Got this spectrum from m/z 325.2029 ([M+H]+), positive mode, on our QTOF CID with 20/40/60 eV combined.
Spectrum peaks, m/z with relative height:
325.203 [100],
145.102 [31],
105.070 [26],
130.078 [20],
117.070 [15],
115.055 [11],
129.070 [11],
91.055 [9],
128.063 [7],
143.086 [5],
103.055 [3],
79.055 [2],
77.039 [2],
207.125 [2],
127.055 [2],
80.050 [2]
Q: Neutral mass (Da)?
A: 324.1950
Q: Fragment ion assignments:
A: 145.102 C11H13+, 130.078 C10H10+, 129.070 C10H9+, 128.063 C10H8+, 117.070 C9H9+, 115.055 C9H7+, 105.070 C8H9+, 91.055 C7H7+
Q: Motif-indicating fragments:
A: 91.055 = benzyl/tropylium; 77.039 = phenyl
Q: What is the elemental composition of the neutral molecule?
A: C19H24N4O
Q: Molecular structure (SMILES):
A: CCn1nncc1C(=O)N(C1CC1)C1CC(c2ccccc2C)C1
Q: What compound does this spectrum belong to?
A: N-cyclopropyl-1-ethyl-N-[3-(2-methylphenyl)cyclobutyl]-1H-1,2,3-triazole-5-carboxamide
